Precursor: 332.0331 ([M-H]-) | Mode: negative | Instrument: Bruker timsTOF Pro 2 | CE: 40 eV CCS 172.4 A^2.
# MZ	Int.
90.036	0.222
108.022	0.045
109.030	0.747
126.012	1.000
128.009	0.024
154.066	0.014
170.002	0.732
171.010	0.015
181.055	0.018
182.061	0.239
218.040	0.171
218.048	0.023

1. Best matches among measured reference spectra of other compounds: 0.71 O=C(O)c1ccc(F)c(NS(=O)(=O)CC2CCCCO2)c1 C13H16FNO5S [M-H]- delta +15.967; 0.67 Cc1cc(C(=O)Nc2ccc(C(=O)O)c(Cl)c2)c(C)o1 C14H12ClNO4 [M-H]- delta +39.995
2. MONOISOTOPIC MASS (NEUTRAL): 333.0404
3. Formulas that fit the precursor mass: C16H12ClNO5 (-0.1 ppm), C10H4F5N7O (+1.9 ppm), C10H12F4NO5P (+4.4 ppm), C9H6F3N7O4 (-8.9 ppm); 96 CHNOPSFCl formulas within 10 ppm
4. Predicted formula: C16H12ClNO5
5. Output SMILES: O=C(O)c1cc(Cl)cc(NC(=O)C2COc3ccccc3O2)c1
6. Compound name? 3-chloro-5-(2,3-dihydro-1,4-benzodioxine-2-amido)benzoic acid
